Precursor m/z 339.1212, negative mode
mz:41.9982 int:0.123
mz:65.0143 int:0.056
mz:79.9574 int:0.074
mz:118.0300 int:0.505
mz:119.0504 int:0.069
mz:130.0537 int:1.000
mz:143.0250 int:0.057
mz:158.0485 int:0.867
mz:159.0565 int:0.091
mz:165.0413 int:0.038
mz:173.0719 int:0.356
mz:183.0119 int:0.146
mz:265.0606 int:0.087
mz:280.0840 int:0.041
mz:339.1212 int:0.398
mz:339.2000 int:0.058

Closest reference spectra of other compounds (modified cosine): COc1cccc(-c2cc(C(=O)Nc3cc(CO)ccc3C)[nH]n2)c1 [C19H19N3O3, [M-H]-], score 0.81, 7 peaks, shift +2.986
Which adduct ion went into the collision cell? [M-H]-
What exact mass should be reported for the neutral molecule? 340.1284
Candidate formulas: C16H21F5S (+0.2 ppm), C16H16N6O3 (+0.3 ppm), C8H17F5N6O3 (+0.7 ppm), C11H25ClN6S2 (+4.2 ppm); 36 CHNOPSFCl formulas within 5 ppm
Which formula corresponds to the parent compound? C16H16N6O3
Formula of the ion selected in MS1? C16H15N6O3-
Top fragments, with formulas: 280.0840 C14H10N5O2-; 173.0719 C10H9N2O-; 165.0413 C6H5N4O2-; 159.0565 C9H7N2O-; 158.0485 C9H6N2O-; 130.0537 C8H6N2-; 65.0143 C3HN2-; 41.9982 CNO-
Structural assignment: COc1cccc(-c2cc(C(=O)Nc3cnn(CC(N)=O)c3)[nH]n2)c1
Which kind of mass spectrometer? Orbitrap ID-X, MSn scans merged into one pseudo-MS2
CE: stepped or merged NCE 20/40/45/60
